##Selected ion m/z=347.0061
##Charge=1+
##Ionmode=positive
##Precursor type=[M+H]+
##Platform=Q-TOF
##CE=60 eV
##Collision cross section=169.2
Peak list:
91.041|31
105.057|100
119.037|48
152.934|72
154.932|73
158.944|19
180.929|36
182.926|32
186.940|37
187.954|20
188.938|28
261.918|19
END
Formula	C12H15BrN2O3S
Smiles	CN(C(=O)c1ccc(Br)c(S(N)(=O)=O)c1)C1CCC1
